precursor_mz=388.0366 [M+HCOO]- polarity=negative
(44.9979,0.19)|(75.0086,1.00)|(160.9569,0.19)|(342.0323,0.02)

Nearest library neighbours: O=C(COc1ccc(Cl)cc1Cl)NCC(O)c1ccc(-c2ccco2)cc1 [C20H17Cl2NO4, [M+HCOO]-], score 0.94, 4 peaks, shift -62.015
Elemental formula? C15H15Cl2NO4
Which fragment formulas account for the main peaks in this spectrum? 160.9569 C6H3Cl2O-
What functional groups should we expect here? amide, alcohol, benzene ring, furan, aryl chloride
Deduced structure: Cc1ccc(C(O)CNC(=O)COc2ccc(Cl)cc2Cl)o1
Instrument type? Orbitrap ID-X
Collision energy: 20% (normalized)
